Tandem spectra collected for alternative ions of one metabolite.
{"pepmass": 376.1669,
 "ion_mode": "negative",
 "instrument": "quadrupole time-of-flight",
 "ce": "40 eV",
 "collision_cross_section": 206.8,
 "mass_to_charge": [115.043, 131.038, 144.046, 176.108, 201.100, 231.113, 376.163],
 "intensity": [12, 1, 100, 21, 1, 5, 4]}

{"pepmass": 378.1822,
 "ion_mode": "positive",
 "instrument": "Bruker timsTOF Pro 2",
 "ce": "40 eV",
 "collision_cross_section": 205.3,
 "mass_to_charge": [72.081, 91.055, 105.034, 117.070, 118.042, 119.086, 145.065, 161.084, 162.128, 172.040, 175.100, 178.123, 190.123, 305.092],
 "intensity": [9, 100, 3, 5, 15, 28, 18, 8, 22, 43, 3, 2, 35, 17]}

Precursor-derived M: 377.1742 from 376.1669 as [M-H]-; 377.1749 from 378.1822 as [M+H]+.
Q: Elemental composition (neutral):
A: C22H23N3O3
Q: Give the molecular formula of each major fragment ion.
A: from the [M-H]- precursor, 231.113 C13H15N2O2-, 176.108 C11H14NO-, 144.046 C9H6NO-, 115.043 C8H5N-
Q: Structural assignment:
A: CCN(CC)C(=O)c1ccc(CNC(=O)c2ccc(-c3cnco3)cc2)cc1
Q: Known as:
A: N-{[4-(diethylcarbamoyl)phenyl]methyl}-4-(1,3-oxazol-5-yl)benzamide
